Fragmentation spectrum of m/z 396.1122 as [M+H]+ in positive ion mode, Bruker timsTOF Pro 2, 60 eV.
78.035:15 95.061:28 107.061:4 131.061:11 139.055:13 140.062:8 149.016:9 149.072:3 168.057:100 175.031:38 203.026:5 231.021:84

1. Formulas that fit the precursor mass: C21H18ClN3O3 (+3.2 ppm), C19H20ClF2N3S (+3.7 ppm), C11H18FN7O6S (+6.6 ppm), C13H15FN9O3P (+7.5 ppm); 168 CHNOPSFCl formulas within 10 ppm
2. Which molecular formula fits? C21H18ClN3O3
3. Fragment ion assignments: 231.021 C13H8ClO2+, 203.026 C12H8ClO+, 175.031 C11H8Cl+, 140.062 C11H8+, 139.055 C11H7+, 131.061 C8H7N2+, 95.061 C5H7N2+, 78.035 C5H4N+
4. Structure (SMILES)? O=C(CCNC(=O)c1ccc(Oc2cccc(Cl)c2)cc1)Nc1ccccn1
